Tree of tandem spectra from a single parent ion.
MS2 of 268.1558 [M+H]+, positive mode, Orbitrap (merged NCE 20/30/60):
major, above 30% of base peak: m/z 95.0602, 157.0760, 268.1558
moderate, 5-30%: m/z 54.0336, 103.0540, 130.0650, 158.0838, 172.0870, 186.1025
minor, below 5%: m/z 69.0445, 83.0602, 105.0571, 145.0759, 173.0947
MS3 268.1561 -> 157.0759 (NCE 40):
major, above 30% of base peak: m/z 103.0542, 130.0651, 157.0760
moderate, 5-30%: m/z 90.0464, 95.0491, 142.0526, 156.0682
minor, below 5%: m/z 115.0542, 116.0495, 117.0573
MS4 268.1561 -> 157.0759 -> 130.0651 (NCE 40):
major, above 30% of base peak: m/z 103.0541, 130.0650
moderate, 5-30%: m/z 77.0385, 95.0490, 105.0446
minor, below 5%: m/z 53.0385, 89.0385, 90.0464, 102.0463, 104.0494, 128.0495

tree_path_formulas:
C15H18N5+ -(C5H9N3)-> C10H9N2+ -(CHN)-> C9H8N+
Question: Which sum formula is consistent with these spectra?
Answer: C15H17N5
Question: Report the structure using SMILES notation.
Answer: n1ccn(-c2ccc(CNCc3nccn3C)cc2)c1
